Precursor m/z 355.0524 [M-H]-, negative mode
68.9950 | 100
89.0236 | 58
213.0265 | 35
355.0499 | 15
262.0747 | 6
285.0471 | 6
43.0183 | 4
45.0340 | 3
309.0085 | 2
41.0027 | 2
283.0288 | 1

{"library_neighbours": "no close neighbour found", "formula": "C13H10F6N2O3", "precursor_ion": "C13H9F6N2O3-", "smiles": "FC(F)(F)C1(C(F)(F)F)Nc2ccccc2C(=O)N1C(=O)OCC", "instrument": "Orbitrap ID-X", "collision_energy": "NCE 15%"}
